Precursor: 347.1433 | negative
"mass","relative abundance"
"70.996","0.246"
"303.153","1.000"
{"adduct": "[M-H]-", "neutral_mass": "348.1508", "candidate_formulas": "C18H24N2O3S (-0.5 ppm), C15H28ClF3OS (+1.2 ppm), C18H21F5O (-2.0 ppm), C9H23F2N6O4P (+5.5 ppm), C23H21FO2 (-5.7 ppm); 66 CHNOPSFCl formulas within 10 ppm", "formula": "C18H24N2O3S", "neutral_losses": "CO2 (carbon dioxide) to 303.153", "smiles": "Cc1nc(C2CCN(C(=O)CC3=CCCCC3)CC2)sc1C(=O)O", "instrument": "Bruker timsTOF Pro 2", "collision_energy": "stepped 20/40/60 eV", "ccs": "220.3"}
